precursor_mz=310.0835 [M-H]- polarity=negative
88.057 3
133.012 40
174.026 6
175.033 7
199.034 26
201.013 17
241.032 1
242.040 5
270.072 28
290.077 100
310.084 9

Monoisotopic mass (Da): 311.0904
Formulas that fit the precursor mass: C14H15F2N3OS (+1.2 ppm), C9H13N9O2S (-1.7 ppm), C14H18NO5P (-4.8 ppm), C14H18FN3S2 (-5.9 ppm); 51 CHNOPSFCl formulas within 10 ppm
Formula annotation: C14H15F2N3OS
Fragmentation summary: 290.077 C14H13FN3OS-, 270.072 C14H12N3OS-, 201.013 C10H5N2OS-
Observed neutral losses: FH (hydrogen fluoride) to 290.077
Output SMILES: CCN(CC(F)F)C(=O)Nc1ncc(-c2ccccc2)s1
Which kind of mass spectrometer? Bruker timsTOF Pro 2
Collision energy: stepped 20/40/60 eV
CCS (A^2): 172.3
